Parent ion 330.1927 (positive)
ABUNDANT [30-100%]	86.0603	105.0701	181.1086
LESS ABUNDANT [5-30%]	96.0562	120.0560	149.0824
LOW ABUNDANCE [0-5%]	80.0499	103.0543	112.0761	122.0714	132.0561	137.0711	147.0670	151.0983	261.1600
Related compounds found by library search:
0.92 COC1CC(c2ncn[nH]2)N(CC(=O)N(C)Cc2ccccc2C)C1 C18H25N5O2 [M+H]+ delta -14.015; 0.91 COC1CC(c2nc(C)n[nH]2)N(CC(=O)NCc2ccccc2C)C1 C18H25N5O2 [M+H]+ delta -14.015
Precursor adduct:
[M+H]+
Candidate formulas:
C17H23N5O2 (+0.8 ppm), C16H27NO6 (+4.8 ppm), C10H28FN7S2 (+6.9 ppm), C9H28ClN9S (-6.9 ppm), C9H24FN7O5 (+9.5 ppm); 26 CHNOPSFCl formulas within 10 ppm
Based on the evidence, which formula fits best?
C17H23N5O2
For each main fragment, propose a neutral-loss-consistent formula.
181.1086 C8H13N4O+, 149.0824 C7H9N4+, 120.0560 C6H6N3+, 105.0701 C8H9+, 86.0603 C4H8NO+
Propose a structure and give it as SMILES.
COC1CC(c2ncn[nH]2)N(CC(=O)NCc2ccccc2C)C1
MS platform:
Bruker timsTOF Pro 2
CE:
40 eV
Collision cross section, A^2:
180.2
